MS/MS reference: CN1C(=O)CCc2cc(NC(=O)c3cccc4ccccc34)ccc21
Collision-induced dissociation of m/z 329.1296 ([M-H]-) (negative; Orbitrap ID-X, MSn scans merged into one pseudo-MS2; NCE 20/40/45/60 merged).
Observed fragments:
329.129;1.00 "C21H17N2O2-"
201.066;0.52 "C11H9N2O2-"
41.998;0.21 "CNO-"
185.035;0.19 "C10H5N2O2-"
171.056;0.15 "C10H7N2O-"
144.045;0.12 "C9H6NO-"
173.072;0.08 "C10H9N2O-"
186.043;0.07 "C10H6N2O2-"
158.048;0.07 "C9H6N2O-"
314.106;0.07 "C20H14N2O2-"
157.041;0.06 "C9H5N2O-"
187.051;0.05 "C10H7N2O2-"
199.051;0.04
159.056;0.03 "C9H7N2O-"
183.056;0.03 "C11H7N2O-"
285.103;0.03 "C19H13N2O-"
142.066;0.02 "C10H8N-"
